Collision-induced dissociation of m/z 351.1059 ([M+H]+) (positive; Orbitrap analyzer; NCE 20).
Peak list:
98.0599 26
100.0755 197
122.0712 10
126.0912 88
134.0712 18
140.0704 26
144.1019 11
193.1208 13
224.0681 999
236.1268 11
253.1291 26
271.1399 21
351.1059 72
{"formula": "C11H19N4O7P", "rdbe": "5", "smiles": "c1(C)ncc([N+](=O)[O-])n1CC(CN1CCOCC1)OP(=O)(O)O", "name": "Dextrorotation nimorazole phosphate ester"}
